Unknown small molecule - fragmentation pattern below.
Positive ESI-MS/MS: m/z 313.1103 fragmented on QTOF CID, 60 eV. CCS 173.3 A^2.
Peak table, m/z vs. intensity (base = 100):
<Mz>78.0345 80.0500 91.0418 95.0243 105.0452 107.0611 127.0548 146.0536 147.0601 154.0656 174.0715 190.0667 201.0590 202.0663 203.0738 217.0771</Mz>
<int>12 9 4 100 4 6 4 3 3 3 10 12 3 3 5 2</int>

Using [M+H]+, the arithmetic 313.1103 - 1.0073 gives 312.1030 Da for M.
50 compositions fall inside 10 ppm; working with C16H13FN4O2 (+2.5 ppm; RDBE 12).
Here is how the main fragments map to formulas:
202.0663 C12H9FNO+, loss of C4H5N3O
190.0667 C11H9FNO+, loss of C5H5N3O
174.0715 C11H9FN+, loss of C5H5N3O2
154.0656 C11H8N+, loss of C5H6FN3O2
105.0452 C6H5N2+, loss of C10H9FN2O2
95.0243 C4H3N2O+, loss of C12H11FN2O
80.0500 C5H6N+, loss of C11H8FN3O2
Answer: C16H13FN4O2, c1cc(F)ccc1Oc1cc(CNC(=O)c2cn[nH]c2)ccn1
